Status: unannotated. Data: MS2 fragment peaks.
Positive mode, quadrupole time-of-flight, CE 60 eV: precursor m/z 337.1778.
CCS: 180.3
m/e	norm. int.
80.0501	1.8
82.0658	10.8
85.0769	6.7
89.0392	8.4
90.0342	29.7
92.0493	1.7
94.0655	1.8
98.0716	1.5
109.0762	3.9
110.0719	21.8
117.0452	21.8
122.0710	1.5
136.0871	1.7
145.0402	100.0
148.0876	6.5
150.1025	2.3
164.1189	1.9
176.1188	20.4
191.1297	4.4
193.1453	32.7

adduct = [M+H]+
precursor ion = C18H21N6O+
formula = C18H20N6O
groups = amide; benzene ring; piperidine; pyrazole
smiles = n1[nH]c2ccccc2c1C(=O)N1CCC(c2nnc3n2CCC3)CC1
